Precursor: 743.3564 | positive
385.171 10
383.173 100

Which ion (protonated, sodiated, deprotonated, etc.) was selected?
[2M+Na]+
Based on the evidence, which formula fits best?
C15H28N4O4S
Instrument:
Bruker timsTOF Pro 2
Energy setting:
stepped 20/40/60 eV
CCS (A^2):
263.5
